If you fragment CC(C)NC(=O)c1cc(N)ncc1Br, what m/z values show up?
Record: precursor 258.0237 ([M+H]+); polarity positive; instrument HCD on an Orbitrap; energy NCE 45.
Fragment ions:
67.042|70; 94.053|779; 137.059|64; 155.944|56; 170.956|28; 172.971|1000; 173.955|255; 187.982|35; 188.966|56; 200.966|50; 215.977|523; 258.024|72
